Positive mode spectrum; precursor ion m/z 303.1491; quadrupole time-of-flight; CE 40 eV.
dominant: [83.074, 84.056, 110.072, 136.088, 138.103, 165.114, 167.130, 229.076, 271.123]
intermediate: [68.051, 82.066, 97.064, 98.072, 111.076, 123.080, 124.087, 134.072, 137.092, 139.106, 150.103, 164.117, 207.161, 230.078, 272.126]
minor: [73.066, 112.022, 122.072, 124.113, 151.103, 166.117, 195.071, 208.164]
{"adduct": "[M+H]+", "neutral_mass": "302.1413", "precursor_ion": "C12H23N4O3S+", "fragments": "271.123 C11H19N4O2S+, 229.076 C8H13N4O2S+, 138.103 C7H12N3+, 136.088 C7H10N3+, 110.072 C5H8N3+", "neutral_losses": "CH4O (methanol) to 271.123", "formula": "C12H22N4O3S", "rdbe": "4", "groups": "methoxy; sulfonamide; piperidine", "smiles": "COC(C)CS(=O)(=O)N1CCCC(c2nncn2C)C1", "name": "1-(2-methoxypropanesulfonyl)-3-(4-methyl-4H-1,2,4-triazol-3-yl)piperidine"}
